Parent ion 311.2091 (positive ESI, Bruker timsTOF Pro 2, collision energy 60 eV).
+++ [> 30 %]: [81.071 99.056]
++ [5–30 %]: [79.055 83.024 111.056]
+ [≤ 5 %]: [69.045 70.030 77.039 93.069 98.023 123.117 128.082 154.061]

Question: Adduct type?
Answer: [M+H]+
Question: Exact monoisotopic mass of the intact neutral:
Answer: 310.2005
Question: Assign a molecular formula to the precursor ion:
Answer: C15H27N4O3+
Question: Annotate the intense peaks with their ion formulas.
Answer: 111.056 C5H7N2O+, 99.056 C4H7N2O+, 83.024 C3H3N2O+, 81.071 C6H9+, 79.055 C6H7+
Question: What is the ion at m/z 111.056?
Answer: C5H7N2O+
Question: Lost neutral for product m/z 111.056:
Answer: C10H20N2O2
Question: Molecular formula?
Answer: C15H26N4O3
Question: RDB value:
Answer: 5
Question: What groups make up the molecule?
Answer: alcohol; urea
Question: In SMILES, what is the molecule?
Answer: Cc1noc(CCNC(=O)NC(C)(CO)C2CCCCC2)n1
Question: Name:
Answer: 1-(2-cyclohexyl-1-hydroxypropan-2-yl)-3-[2-(3-methyl-1,2,4-oxadiazol-5-yl)ethyl]urea
